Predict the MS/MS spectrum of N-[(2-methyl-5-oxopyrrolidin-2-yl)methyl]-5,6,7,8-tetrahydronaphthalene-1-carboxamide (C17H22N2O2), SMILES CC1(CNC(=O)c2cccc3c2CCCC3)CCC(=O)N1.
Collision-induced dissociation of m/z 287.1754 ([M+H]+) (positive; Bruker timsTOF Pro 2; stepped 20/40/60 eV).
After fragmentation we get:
# M/Z, INTENSITY %, annotation
91.054, 40, C7H7+
103.054, 2, C8H7+
115.055, 4, C9H7+
116.062, 10, C9H8+
129.070, 8, C10H9+
131.086, 47, C10H11+
159.081, 100, C11H11O+
287.177, 2, C17H23N2O2+
Ion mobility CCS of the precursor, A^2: 174.7
